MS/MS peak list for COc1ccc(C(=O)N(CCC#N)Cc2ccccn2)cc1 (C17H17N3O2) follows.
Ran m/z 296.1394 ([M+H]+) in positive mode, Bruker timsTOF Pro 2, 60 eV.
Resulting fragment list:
77.040 999 <C6H5+> / 79.055 61 <C6H7+> / 92.026 568 / 107.050 276 <C7H7O+> / 135.045 494 <C8H7O2+>
CCS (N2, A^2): 168.1
